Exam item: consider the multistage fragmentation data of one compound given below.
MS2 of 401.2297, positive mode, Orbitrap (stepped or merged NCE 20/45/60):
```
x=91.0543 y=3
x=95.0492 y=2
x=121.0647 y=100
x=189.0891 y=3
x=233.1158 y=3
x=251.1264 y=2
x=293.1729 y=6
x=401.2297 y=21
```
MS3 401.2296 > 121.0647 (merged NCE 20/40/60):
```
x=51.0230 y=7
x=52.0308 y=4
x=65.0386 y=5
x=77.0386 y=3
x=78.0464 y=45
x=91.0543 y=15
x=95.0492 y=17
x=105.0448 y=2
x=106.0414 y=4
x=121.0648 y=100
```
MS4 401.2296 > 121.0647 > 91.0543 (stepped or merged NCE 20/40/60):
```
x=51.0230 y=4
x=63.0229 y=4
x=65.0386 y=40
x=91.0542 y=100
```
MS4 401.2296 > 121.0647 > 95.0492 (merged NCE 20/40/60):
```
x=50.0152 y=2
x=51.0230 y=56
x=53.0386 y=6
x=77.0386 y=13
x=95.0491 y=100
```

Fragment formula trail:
C20H29N6O3+ -(C12H20N6O2)-> C8H9O+ -(CH2O)-> C7H7+
C20H29N6O3+ -(C12H20N6O2)-> C8H9O+ -(C2H2)-> C6H7O+
Ionized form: [M+H]+
Determine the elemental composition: C20H28N6O3
Enter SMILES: COc1ccc(CNc2nc(N(CCO)CCO)nc3c2ncn3C(C)C)cc1
